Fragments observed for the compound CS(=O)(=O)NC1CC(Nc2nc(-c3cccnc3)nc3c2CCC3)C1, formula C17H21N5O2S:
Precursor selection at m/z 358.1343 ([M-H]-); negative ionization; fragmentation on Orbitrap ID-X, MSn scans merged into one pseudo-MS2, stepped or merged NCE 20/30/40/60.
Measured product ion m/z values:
211.0989 100 C12H11N4-
209.0833 21 C12H9N4-
66.0348 19 C4H4N-
78.9734 15 HNO2S-
93.9968 14 CH4NO2S-
63.9624 9 O2S-
107.0615 8
52.0191 3
61.9706 3 NOS-
146.0280 3 C5H8NO2S-
358.1359 2 C17H20N5O2S-
